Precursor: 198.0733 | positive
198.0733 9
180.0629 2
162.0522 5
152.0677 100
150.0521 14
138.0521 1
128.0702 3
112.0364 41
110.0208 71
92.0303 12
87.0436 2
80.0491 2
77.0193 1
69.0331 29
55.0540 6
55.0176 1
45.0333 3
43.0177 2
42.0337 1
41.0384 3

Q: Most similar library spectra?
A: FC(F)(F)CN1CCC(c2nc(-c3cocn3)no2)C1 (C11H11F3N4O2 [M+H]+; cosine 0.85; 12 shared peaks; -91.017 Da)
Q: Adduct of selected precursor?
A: [M+H]+
Q: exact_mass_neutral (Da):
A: 197.0664
Q: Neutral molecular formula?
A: C7H10F3NO2
Q: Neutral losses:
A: CH2O2 (formic acid (or H2O + CO)) to 152.0677
Q: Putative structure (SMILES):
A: O=C(O)C1CCN(CC(F)(F)F)C1
Q: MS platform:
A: Orbitrap ID-X
Q: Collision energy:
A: NCE 45%
